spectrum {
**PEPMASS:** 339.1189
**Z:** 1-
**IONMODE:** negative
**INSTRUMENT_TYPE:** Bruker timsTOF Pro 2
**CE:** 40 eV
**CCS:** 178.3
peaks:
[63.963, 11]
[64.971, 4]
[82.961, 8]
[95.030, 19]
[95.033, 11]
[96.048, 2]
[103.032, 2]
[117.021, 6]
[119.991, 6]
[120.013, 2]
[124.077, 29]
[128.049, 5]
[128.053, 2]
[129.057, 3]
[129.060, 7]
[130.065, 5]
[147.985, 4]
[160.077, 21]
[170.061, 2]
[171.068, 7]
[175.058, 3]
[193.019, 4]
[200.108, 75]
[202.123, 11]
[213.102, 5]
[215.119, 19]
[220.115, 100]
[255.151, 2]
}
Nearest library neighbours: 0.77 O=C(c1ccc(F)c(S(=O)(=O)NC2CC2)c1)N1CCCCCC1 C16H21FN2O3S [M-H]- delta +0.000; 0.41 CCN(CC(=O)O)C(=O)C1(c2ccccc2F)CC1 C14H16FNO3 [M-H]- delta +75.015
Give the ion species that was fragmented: [M-H]-
Composition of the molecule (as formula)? C16H21FN2O3S
Enter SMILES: C=C(C)CN(CC)C(=O)c1ccc(F)c(S(=O)(=O)NC2CC2)c1
